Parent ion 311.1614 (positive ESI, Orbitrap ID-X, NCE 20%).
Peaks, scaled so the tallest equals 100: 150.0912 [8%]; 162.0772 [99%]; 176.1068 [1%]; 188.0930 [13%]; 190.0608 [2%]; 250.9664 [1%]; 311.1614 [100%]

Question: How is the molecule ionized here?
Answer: [M+H]+
Question: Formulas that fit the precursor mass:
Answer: C16H18N6O (-0.3 ppm), C11H18F4N6 (+3.9 ppm), C15H31ClS2 (-4.7 ppm); 18 CHNOPSFCl formulas within 5 ppm
Question: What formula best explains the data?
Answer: C16H18N6O
Question: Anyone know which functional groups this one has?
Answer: methoxy, aniline nitrogen, nitrile, benzene ring, piperazine, pyrimidine
Question: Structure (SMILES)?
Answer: COc1ccccc1N1CCN(c2ncc(C#N)c(N)n2)CC1
